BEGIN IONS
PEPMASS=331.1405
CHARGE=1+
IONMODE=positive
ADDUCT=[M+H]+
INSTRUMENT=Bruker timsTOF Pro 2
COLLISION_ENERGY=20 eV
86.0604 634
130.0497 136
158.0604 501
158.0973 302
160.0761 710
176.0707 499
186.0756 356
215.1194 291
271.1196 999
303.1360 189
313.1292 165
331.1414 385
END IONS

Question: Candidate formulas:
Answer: C16H18N4O4 (+1.3 ppm), C15H23ClN2O4 (-4.3 ppm), C11H24F2N4OS2 (-8.3 ppm), C14H17F3N4O2 (+8.7 ppm); 56 CHNOPSFCl formulas within 10 ppm
Question: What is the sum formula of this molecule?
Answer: C16H18N4O4
Question: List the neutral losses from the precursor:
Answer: H2O (water) to 313.1292, C2H4O2 (acetic acid) to 271.1196
Question: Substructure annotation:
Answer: carboxylic acid; amide; benzene ring; morpholine
Question: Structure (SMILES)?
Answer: Cc1cccc(-n2cc(C(=O)N3CCOCC3CC(=O)O)nn2)c1
Question: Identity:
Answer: 2-{4-[1-(3-methylphenyl)-1H-1,2,3-triazole-4-carbonyl]morpholin-3-yl}acetic acid
